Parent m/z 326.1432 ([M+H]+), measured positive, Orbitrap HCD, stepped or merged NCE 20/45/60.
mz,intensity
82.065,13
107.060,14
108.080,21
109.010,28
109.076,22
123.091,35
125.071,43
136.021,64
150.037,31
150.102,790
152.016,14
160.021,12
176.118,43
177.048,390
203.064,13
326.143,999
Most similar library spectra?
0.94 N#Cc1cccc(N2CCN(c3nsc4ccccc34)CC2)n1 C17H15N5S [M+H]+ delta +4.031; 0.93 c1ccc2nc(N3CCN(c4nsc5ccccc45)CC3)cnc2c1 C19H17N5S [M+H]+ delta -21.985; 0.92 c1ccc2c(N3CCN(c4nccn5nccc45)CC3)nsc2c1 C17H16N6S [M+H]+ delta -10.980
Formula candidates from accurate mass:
C13H24FNO5S (0.0 ppm), C17H19N5S (-0.6 ppm), C11H18F3N5O3 (-0.8 ppm), C14H20FN5OS (-4.1 ppm); 20 CHNOPSFCl formulas within 5 ppm
Best-fit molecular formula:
C17H19N5S
Candidate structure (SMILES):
Cc1cc(C)nc(N2CCN(c3nsc4ccccc34)CC2)n1
